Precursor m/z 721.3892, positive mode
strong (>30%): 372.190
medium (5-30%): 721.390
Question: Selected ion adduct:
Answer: [2M+Na]+
Question: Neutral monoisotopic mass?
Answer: 349.2002
Question: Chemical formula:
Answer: C18H27N3O4
Question: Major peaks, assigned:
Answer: 372.190 C18H27N3NaO4+
Question: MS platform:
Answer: Bruker timsTOF Pro 2
Question: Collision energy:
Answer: 20 eV
Question: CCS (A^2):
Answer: 272.2
